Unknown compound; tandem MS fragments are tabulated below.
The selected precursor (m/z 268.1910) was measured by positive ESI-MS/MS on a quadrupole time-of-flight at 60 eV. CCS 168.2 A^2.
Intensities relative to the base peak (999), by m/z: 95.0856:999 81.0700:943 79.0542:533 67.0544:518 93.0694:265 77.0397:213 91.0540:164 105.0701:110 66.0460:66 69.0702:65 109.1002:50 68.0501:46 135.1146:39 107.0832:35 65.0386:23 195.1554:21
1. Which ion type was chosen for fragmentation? [M+H]+
2. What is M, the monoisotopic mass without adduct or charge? 267.1834
3. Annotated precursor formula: C15H26NO3+
4. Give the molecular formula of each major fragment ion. 105.0701 C8H9+, 95.0856 C7H11+, 93.0694 C7H9+, 91.0540 C7H7+, 81.0700 C6H9+, 79.0542 C6H7+, 67.0544 C5H7+, 66.0460 C5H6+
5. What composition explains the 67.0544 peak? C5H7+
6. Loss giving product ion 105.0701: C7H17NO3
7. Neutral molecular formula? C15H25NO3
8. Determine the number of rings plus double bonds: 4
9. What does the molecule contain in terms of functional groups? amide; alcohol
10. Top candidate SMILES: O=C(C1CCC2CCCCC2C1)N1CC(O)(CO)C1
